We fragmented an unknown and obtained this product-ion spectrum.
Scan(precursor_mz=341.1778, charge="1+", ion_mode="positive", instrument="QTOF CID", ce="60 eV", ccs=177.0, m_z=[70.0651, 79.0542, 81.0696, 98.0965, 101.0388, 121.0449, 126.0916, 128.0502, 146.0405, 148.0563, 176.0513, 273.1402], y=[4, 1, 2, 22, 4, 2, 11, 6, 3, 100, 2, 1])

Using [M+H]+, the arithmetic 341.1778 - 1.0073 gives 340.1705 Da for M.
Formula: C19H21FN4O, +1.7 ppm, RDBE 11 (one of 43 candidates at 10 ppm).
Key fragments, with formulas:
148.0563 C9H7FN+, loss of C10H15N3O
126.0916 C7H12NO+, loss of C12H10FN3
101.0388 C8H5+, loss of C11H17FN4O
98.0965 C6H12N+, loss of C13H10FN3O
70.0651 C4H8N+, loss of C15H14FN3O
Substructures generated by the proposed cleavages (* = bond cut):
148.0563 *Cc1c[nH]c2cc(F)ccc12
98.0965 *CC1CCCCN1*
Thus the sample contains 2-(6-fluoro-1H-indol-3-yl)-1-{2-[(1H-pyrazol-1-yl)methyl]piperidin-1-yl}ethan-1-one (C19H21FN4O), drawn as O=C(Cc1c[nH]c2cc(F)ccc12)N1CCCCC1Cn1cccn1.
Why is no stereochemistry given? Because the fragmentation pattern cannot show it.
